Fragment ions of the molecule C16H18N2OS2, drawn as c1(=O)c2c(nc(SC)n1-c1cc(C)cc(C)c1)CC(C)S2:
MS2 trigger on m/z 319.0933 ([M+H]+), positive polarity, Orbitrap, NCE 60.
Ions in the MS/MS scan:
mass/charge:
68.0491; 105.0694; 123.0799; 132.0803; 157.0010; 163.0445; 175.0446; 178.0681
I:
329; 432; 203; 999; 167; 438; 466; 741
